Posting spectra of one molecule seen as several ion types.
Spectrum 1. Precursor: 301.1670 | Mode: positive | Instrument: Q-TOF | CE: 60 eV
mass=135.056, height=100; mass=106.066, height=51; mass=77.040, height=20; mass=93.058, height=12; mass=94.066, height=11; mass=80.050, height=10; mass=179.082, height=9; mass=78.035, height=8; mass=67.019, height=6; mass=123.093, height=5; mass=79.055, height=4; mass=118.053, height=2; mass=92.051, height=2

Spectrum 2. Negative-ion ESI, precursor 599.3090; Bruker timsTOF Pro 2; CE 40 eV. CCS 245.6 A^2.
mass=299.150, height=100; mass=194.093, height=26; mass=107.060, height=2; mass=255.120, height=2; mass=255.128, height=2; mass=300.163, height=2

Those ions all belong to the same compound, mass 300.1597 from 301.1670 as [M+H]+; 300.1581 from 599.3090 as [2M-H]-.
Question: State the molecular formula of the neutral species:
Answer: C16H20N4O2
Question: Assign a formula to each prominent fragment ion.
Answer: from the [M+H]+ precursor, 135.056 C7H7N2O+; 106.066 C7H8N+; 94.066 C6H8N+; 93.058 C6H7N+; 77.040 C6H5+
Question: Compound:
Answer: rac-(5R,7S)-5,7-dimethyl-N-[2-(pyridin-3-yl)ethyl]-1H,4H,5H,7H-pyrano[3,4-c]pyrazole-3-carboxamide
Question: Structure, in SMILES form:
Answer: [nH]1nc(C(=O)NCCc2cccnc2)c2c1C(C)OC(C)C2
